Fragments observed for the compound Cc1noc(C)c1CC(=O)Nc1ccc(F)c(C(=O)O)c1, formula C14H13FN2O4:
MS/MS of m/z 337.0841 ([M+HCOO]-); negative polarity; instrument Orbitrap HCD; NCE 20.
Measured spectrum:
- tall (>30%): 247.088 [C13H12FN2O2-]
- medium (5-30%): 110.061 [C6H8NO-], 291.078 [C14H12FN2O4-]
- short (<5%): 206.062
